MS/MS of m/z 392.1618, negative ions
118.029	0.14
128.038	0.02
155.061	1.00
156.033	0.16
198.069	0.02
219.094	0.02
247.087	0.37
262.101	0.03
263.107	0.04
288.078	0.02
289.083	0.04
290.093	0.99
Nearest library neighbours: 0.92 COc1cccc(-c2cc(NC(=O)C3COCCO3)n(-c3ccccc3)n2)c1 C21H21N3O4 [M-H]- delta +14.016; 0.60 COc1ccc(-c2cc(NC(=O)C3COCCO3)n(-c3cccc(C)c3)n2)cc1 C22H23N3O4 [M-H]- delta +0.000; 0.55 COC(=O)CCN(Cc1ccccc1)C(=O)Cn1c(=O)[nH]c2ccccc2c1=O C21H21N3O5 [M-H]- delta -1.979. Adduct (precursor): [M-H]-. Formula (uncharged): C22H23N3O4. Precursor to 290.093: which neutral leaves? C5H10O2. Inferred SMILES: COc1cccc(-c2cc(NC(=O)C3COCCO3)n(-c3ccc(C)cc3)n2)c1. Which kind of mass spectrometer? Bruker timsTOF Pro 2. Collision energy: 60 eV. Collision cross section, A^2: 206.9.
